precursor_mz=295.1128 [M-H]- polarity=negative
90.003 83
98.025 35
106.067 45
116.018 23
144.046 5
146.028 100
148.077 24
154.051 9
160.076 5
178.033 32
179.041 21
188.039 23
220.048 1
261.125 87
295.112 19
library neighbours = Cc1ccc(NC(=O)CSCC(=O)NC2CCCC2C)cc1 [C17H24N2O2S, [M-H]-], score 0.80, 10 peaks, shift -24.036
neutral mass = 296.1195
formula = C14H20N2O3S
fragments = 146.028 C5H8NO2S-, 106.067 C7H8N-, 90.003 C2H4NOS-
smiles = Cc1ccc(NC(=O)CSCC(=O)NCCCO)cc1
instrument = Bruker timsTOF Pro 2
collision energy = 20 eV
ccs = 171.1
